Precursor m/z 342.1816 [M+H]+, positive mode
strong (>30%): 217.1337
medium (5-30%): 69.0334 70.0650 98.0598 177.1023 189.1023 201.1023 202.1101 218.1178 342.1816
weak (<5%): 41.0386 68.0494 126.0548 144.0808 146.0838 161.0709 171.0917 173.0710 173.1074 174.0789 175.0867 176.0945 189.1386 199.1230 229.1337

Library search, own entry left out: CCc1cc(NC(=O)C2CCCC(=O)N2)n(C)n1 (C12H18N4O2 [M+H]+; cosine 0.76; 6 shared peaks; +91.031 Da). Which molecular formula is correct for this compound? C19H23N3O3. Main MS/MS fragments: 217.1337 C13H17N2O+; 189.1023 C11H13N2O+; 98.0598 C5H8NO+; 70.0650 C4H8N+; 69.0334 C4H5O+. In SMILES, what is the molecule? Cc1oc2nc3c(c(NC(=O)CN4CCCC4=O)c2c1C)CCCC3. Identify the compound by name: Coluracetam. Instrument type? Orbitrap ID-X, MSn scans merged into one pseudo-MS2. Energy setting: merged NCE 20/40/45/60.
